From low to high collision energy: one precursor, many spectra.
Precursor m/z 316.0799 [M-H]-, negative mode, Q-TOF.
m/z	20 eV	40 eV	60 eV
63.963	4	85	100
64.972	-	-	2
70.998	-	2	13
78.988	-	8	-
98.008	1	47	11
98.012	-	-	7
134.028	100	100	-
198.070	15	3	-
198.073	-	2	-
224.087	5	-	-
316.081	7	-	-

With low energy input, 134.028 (C4H8NO2S-) is the prominent product ion; with high energy input, 63.963 (O2S-) is.
{"formula": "C12H19N3O3S2", "smiles": "Cc1csc(C(C)(C)NC(=O)N2CCS(=O)(=O)CC2)n1", "name": "N-[2-(4-methyl-1,3-thiazol-2-yl)propan-2-yl]-1,1-dioxo-1lambda6-thiomorpholine-4-carboxamide"}
